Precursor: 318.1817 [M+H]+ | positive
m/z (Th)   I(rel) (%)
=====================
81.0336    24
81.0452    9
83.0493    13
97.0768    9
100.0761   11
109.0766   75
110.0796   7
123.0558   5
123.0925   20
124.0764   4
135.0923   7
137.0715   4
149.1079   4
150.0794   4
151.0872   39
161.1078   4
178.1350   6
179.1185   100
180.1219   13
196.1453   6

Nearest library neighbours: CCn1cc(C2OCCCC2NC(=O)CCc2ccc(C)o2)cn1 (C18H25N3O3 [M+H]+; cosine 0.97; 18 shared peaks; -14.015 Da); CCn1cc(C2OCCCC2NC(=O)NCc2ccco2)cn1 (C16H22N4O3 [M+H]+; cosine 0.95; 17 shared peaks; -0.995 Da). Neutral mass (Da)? 317.1739. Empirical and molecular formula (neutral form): C17H23N3O3. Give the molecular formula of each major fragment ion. 179.1185 C10H15N2O+; 151.0872 C8H11N2O+; 123.0925 C7H11N2+; 109.0766 C6H9N2+; 100.0761 C5H10NO+; 83.0493 C5H7O+; 81.0452 C4H5N2+; 81.0336 C5H5O+. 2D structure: CCn1cc(C2OCCCC2NC(=O)CCc2ccco2)cn1. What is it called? N-[(2R,3S)-2-(1-ethyl-1H-pyrazol-4-yl)oxan-3-yl]-3-(furan-2-yl)propanamide. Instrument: Bruker timsTOF Pro 2. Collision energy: 40 eV. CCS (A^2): 168.3.
